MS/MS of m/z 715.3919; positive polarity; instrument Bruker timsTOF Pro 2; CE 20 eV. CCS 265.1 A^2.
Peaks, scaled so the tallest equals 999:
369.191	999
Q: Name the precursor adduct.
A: [2M+Na]+
Q: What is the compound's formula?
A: C18H26N4O3
